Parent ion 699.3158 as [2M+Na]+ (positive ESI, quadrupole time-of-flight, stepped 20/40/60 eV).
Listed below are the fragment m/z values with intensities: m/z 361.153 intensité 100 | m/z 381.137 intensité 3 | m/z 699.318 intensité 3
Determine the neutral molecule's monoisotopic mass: 338.1630
Formula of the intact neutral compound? C20H22N2O3
What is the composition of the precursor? C40H44N4NaO6+
Major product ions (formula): 361.153 C20H22N2NaO3+
Sum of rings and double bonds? 11
